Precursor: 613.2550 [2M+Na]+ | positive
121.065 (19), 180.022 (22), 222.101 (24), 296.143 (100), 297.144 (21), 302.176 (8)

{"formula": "C17H17N3O2", "fragments": "222.101 C14H12N3+", "rdbe": "11", "smiles": "CCOCC(=O)Nc1ccc(-n2ncc3ccccc32)cc1", "instrument": "Bruker timsTOF Pro 2", "collision_energy": "stepped 20/40/60 eV", "ccs": "238.3"}
